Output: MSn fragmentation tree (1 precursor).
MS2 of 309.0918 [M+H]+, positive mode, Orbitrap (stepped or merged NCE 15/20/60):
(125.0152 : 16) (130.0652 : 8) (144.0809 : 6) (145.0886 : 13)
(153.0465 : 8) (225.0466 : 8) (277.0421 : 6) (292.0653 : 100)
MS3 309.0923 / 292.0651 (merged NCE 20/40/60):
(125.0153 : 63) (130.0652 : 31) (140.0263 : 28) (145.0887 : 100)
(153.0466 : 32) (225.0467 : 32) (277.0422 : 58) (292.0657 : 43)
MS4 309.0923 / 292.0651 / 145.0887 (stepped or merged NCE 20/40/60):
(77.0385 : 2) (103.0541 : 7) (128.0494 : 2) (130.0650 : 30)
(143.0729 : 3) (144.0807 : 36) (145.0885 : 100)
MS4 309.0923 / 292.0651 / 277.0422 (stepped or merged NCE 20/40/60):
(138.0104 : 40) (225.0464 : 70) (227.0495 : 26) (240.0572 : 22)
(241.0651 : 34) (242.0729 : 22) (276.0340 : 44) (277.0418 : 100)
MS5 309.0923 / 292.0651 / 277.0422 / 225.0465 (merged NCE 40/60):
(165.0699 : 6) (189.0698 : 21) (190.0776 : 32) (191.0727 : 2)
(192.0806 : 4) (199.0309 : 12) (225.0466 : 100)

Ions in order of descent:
C16H19Cl2N2+, minus H3N gives C16H16Cl2N+, minus C6H5Cl2 gives C10H11N+
C16H19Cl2N2+, minus H3N gives C16H16Cl2N+, minus CH3 gives C15H13Cl2N+
1. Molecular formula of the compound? C16H18Cl2N2
2. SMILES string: CC(N)(c1ccc(Cl)cc1)C(C)(N)c1ccc(Cl)cc1
